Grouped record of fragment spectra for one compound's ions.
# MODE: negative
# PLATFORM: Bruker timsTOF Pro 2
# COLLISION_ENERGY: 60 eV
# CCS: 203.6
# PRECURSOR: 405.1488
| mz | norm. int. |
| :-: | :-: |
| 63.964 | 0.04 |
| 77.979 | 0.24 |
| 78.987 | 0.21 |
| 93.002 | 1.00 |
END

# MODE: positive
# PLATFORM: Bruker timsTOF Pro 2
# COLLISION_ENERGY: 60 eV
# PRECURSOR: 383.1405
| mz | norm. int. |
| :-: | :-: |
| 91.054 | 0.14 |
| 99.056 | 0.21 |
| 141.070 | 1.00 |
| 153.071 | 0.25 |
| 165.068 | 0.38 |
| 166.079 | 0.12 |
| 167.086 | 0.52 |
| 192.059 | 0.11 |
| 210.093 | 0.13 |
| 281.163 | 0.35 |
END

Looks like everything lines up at 360.1506 from 405.1488 as [M+HCOO]-; 360.1513 from 383.1405 as [M+Na]+ neutral.
1. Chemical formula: C19H24N2O3S
2. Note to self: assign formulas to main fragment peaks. from the [M+Na]+ precursor, 167.086 C13H11+, 141.070 C11H9+, 99.056 C4H7N2O+, 91.054 C7H7+
3. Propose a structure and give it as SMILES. CS(=O)(=O)CCNC(=O)N1CCC(c2cccc3ccccc23)CC1
